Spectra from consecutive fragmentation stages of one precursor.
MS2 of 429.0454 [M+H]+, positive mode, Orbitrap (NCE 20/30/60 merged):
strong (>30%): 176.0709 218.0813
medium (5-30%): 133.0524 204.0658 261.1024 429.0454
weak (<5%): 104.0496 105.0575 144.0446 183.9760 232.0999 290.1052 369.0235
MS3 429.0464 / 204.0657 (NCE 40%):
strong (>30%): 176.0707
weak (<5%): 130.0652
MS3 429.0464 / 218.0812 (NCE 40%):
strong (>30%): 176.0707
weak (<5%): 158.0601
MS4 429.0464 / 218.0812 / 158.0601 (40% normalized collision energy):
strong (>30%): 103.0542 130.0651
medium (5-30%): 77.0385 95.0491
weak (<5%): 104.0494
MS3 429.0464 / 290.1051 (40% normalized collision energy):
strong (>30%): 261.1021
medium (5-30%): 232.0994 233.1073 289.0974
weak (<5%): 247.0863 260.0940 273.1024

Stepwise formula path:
C20H18BrN2O4+, minus C9H8BrNO gives C11H10NO3+
C20H18BrN2O4+, minus C8H6BrNO gives C12H12NO3+, minus C2H4O2 gives C10H8NO+
C20H18BrN2O4+, minus C2H4BrO2 gives C18H14N2O2+
What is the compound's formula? C20H17BrN2O4
Identify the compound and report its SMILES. COC(=O)c1cc(OCC(=O)Nc2ccc(Br)cc2)c2cc(C)ccc2n1
